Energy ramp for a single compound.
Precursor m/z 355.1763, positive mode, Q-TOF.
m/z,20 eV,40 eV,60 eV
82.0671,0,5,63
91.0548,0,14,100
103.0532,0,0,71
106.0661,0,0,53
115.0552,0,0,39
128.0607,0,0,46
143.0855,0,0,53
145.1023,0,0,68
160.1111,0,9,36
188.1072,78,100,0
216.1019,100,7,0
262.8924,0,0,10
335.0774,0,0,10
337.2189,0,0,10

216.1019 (C13H14NO2+) rules the low-energy spectrum, and 91.0548 (C7H7+) rules the high-energy one.
Q: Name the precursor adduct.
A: [M+H]+
Q: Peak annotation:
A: 216.1019 C13H14NO2+, 145.1023 C11H13+, 143.0855 C11H11+, 115.0552 C9H7+, 106.0661 C7H8N+, 103.0532 C8H7+, 91.0548 C7H7+, 82.0671 C5H8N+
Q: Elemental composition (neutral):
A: C19H22N4O3
Q: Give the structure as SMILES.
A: Cn1cc(NC(=O)C(c2ccccc2)N2CCCCC2=O)cc1C(N)=O
Q: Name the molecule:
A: 1-methyl-4-[2-(2-oxopiperidin-1-yl)-2-phenylacetamido]-1H-pyrrole-2-carboxamide
